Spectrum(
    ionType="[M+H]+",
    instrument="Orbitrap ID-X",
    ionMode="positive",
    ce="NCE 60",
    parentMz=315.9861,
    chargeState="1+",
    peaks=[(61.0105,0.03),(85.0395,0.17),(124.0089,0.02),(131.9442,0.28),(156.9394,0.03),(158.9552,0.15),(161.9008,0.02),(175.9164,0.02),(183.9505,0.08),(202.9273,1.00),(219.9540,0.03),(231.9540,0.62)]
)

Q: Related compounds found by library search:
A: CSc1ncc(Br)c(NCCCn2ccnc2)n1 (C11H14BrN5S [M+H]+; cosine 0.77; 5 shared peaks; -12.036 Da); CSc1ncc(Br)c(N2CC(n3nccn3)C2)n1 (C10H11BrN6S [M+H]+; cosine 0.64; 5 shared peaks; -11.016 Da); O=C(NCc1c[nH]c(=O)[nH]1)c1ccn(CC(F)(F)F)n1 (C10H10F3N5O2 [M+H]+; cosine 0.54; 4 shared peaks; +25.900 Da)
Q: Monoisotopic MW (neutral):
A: 314.9789
Q: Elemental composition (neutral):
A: C9H10BrN5OS
Q: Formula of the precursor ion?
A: C9H11BrN5OS+
Q: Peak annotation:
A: 231.9540 C6H7BrN3S+; 202.9273 C5H4BrN2S+; 183.9505 C5H3BrN3+; 158.9552 C4H4BrN2+; 85.0395 C3H5N2O+
Q: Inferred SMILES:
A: CSc1ncc(Br)c(NCc2nnc(C)o2)n1
